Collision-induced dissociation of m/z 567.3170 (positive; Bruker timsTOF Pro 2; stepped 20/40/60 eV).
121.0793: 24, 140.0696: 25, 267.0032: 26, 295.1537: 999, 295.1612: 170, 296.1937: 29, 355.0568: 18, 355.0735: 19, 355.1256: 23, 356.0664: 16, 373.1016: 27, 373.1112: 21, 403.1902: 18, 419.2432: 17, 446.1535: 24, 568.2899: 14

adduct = [2M+Na]+
formula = C15H20N4O
fragments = 295.1537 C15H20N4NaO+
